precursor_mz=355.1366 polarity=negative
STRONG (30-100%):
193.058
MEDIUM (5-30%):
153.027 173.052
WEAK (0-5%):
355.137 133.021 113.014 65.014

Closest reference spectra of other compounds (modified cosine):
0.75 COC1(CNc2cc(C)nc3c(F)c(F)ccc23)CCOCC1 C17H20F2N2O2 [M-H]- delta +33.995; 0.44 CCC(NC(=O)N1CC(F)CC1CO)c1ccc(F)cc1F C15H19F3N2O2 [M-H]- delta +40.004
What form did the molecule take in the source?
[M-H]-
Which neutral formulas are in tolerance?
C9H16F4N10O (-1.7 ppm), C14H21FN6O2S (+2.3 ppm), C19H18F2N4O (-2.8 ppm), C18H26Cl2N2O (+4.7 ppm), C9H22ClFN10S (+4.7 ppm); 40 CHNOPSFCl formulas within 5 ppm
Chemical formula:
C19H18F2N4O
Chemical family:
Haloquinolines
Structural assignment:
Cc1cc(NC(=O)Nc2ccc(N(C)C)cc2)c2cc(F)cc(F)c2n1
Instrument:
Orbitrap ID-X, MSn scans merged into one pseudo-MS2
CE:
merged NCE 15/20/40/60
